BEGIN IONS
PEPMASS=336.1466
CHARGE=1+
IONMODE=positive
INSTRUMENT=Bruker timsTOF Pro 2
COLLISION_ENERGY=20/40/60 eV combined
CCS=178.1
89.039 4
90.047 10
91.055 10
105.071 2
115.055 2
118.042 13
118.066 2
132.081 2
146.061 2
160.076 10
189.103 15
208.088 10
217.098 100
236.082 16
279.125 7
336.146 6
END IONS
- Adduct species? [M+H]+
- From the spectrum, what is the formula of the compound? C18H17N5O2
- Assigned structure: N#Cc1cccnc1NCc1ccc(C(=O)N2CCNC(=O)C2)cc1
